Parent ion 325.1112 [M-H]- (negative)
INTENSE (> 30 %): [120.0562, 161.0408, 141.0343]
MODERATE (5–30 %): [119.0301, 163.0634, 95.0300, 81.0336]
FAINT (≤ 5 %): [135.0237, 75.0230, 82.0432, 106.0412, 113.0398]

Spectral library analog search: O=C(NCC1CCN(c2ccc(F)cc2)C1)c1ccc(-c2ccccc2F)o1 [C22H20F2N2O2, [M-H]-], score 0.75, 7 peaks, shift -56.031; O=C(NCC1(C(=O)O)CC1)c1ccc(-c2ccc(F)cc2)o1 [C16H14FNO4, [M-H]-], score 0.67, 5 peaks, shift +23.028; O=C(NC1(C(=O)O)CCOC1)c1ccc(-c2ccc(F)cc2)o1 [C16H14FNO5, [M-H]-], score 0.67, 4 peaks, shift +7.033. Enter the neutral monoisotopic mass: 326.1179. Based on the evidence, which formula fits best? C17H15FN4O2. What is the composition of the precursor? C17H14FN4O2-. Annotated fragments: 161.0408 C10H6FO-; 141.0343 C10H5O-; 120.0562 C6H6N3-. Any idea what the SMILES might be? c1ccc(F)c(-c2ccc(C(=O)NC3CCc4ncnn4C3)o2)c1. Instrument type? Bruker timsTOF Pro 2. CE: 40 eV. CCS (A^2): 181.2.
